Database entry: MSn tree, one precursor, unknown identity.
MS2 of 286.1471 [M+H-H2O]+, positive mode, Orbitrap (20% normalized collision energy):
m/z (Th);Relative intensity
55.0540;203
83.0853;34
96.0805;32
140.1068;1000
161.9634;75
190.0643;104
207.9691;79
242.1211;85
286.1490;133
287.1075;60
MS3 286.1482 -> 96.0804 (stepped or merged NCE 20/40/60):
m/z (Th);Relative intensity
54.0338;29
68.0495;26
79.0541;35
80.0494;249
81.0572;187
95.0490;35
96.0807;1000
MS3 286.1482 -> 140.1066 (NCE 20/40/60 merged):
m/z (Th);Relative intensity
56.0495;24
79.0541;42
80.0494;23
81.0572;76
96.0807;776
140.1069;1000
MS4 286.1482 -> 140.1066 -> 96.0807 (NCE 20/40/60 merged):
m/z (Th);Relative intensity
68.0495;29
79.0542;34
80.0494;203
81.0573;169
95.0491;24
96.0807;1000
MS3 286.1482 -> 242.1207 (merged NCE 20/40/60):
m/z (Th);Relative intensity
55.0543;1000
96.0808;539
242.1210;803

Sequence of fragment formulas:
C14H24NO3S+ -(C8H14O3S)-> C6H10N+
C14H24NO3S+ -(C6H10O2S)-> C8H14NO+ -(C2H4O)-> C6H10N+
C14H24NO3S+ -(C2H4O)-> C12H20NO2S+
What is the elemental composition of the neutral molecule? C14H25NO4S. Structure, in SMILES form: O=C(O)CCC1CCCN(S(=O)(=O)CCC2CCC2)C1.
